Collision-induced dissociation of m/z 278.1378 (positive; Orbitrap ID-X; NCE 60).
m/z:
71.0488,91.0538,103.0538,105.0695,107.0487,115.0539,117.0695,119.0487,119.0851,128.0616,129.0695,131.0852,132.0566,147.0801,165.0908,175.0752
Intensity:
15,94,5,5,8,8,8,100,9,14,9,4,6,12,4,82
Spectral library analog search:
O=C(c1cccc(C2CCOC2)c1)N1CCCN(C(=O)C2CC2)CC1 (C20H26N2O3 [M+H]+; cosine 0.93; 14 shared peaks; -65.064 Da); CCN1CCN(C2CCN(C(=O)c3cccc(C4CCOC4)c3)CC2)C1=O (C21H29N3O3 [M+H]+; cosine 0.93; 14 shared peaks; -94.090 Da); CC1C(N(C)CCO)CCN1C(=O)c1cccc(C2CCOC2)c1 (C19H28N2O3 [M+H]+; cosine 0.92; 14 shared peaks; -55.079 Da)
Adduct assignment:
[M+H]+
Molecular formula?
C15H19NO4
Peak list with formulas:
175.0752 C11H11O2+, 147.0801 C10H11O+, 129.0695 C10H9+, 128.0616 C10H8+, 119.0851 C9H11+, 119.0487 C8H7O+, 91.0538 C7H7+, 71.0488 C4H7O+
Report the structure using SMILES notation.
CC(CNC(=O)c1cccc(C2CCOC2)c1)C(=O)O
